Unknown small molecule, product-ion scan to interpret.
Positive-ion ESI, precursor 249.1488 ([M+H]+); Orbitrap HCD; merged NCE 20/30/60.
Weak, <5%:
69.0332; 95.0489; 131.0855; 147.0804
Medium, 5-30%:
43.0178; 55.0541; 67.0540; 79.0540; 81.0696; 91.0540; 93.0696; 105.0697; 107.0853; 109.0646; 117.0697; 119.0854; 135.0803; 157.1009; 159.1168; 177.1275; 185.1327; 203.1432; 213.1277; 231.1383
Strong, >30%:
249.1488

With [M+H]+ as the ion type, we get M = 249.1488 - 1.0073 = 248.1415.
My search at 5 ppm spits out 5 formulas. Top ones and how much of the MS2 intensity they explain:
C15H20O3 +1.1 ppm, 97%
C8H20N6OS -1.6 ppm, 48%
C13H22F2S +2.0 ppm, 32%
C12H21FO4 -3.5 ppm, 32%
For C15H20O3, m/z 135.0803 corresponds to C9H11O+; C8H20N6OS offers no such fragment.
Fragments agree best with C15H20O3, which has 6 rings plus double bonds and a +1.1 ppm error.
Fragment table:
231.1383 C15H19O2+, loss of water (H2O)
135.0803 C9H11O+, loss of C6H10O2
107.0853 C8H11+, loss of C7H10O3
105.0697 C8H9+, loss of C7H12O3
91.0540 C7H7+, loss of C8H14O3
81.0696 C6H9+, loss of C9H12O3
79.0540 C6H7+, loss of C9H14O3
Bond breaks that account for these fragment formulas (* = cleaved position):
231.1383 *C(=O)C(=C)C1CCC(C)C2CC(=O)C(C)=C2C1
Can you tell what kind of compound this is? Sesquiterpenoids
Solution: Rupestonic acid (C15H20O3), SMILES C=C(C(=O)O)C1CCC(C)C2CC(=O)C(C)=C2C1.
Isomers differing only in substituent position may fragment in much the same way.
